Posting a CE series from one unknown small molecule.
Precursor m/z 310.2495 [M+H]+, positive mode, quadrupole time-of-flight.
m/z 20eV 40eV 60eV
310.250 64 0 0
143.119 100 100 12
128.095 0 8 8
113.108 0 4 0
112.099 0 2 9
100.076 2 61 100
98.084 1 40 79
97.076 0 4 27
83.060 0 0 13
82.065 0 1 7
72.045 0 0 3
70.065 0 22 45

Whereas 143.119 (C7H15N2O+) is the most intense fragment under gentle conditions, 100.076 (C5H10NO+) prevails under harsh ones.
1. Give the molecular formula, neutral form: C17H31N3O2
2. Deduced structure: C1C=C(N(CCC)C(=O)CN2CCN(CCO)CC2)CCC1
3. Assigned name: N-(cyclohex-1-en-1-yl)-2-[4-(2-hydroxyethyl)piperazin-1-yl]-N-propylacetamide
